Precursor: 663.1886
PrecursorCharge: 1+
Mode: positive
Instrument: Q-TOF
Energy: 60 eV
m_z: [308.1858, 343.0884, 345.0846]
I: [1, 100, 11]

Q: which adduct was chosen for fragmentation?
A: [2M+Na]+
Q: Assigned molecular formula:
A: C16H17FN2O2S
